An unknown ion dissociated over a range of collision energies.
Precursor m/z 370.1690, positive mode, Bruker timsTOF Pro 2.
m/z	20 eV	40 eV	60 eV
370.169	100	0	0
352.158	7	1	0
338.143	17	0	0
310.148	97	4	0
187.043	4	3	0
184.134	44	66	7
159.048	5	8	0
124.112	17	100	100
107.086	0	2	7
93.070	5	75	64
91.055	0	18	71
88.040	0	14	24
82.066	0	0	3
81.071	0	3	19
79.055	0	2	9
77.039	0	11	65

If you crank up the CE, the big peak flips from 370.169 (C18H28NO5S+) to 124.112 (C8H14N+).
Question: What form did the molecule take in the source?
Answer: [M+H]+
Question: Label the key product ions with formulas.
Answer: 338.143 C17H24NO4S+; 310.148 C16H24NO3S+; 184.134 C10H18NO2+; 124.112 C8H14N+; 93.070 C7H9+; 91.055 C7H7+; 88.040 C3H6NO2+; 81.071 C6H9+
Question: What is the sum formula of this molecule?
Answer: C18H27NO5S
Question: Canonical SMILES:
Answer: C1CS(=O)(=O)CCC12CC2C(=O)N1C(C(=O)OC)CC2CCCCC21
